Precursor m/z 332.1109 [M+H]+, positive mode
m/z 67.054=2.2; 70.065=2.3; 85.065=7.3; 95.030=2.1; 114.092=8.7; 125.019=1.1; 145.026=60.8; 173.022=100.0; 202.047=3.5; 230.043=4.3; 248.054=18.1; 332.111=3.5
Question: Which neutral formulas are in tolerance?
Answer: C15H16F3NO4 (+1.5 ppm), C11H21ClF2N3O2P (+2.5 ppm), C8H13F4N7O3 (+6.1 ppm), C13H24ClF2NS2 (+8.9 ppm), C11H12F3N7O2 (+9.6 ppm); 64 CHNOPSFCl formulas within 10 ppm
Question: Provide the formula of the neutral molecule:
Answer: C15H16F3NO4
Question: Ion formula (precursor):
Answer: C15H17F3NO4+
Question: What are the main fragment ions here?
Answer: 248.054 C10H9F3NO3+; 230.043 C10H7F3NO2+; 202.047 C9H7F3NO+; 173.022 C8H4F3O+; 145.026 C7H4F3+; 114.092 C6H12NO+; 85.065 C5H9O+
Question: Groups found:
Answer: carboxylic acid, amide, benzene ring, trifluoromethyl
Question: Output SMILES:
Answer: O=C(O)CN(C(=O)c1cccc(C(F)(F)F)c1)C1CCOCC1
Question: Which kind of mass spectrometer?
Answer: Bruker timsTOF Pro 2
Question: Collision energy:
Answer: stepped 20/40/60 eV
Question: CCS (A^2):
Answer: 170.1
